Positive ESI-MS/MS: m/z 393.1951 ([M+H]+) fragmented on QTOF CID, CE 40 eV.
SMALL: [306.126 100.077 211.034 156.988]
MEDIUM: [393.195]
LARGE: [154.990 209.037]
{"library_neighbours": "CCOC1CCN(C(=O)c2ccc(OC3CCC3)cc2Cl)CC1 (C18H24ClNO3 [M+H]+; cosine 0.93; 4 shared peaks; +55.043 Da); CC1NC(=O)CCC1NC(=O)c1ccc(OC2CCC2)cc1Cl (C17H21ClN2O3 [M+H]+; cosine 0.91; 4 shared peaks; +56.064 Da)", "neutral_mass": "392.1867", "candidate_formulas": "C22H24F4N2 (+0.7 ppm), C21H29ClN2O3 (+2.9 ppm), C12H25FN10O2S (+2.9 ppm); 88 CHNOPSFCl formulas within 10 ppm", "formula": "C21H29ClN2O3", "fragments": "209.037 C11H10ClO2+, 154.990 C7H4ClO2+", "smiles": "c1(Cl)cc(OC2CCC2)ccc1C(=O)N1CCCC(CN2CCOCC2)C1", "name": "4-{[(3R)-1-(2-chloro-4-cyclobutoxybenzoyl)piperidin-3-yl]methyl}morpholine"}
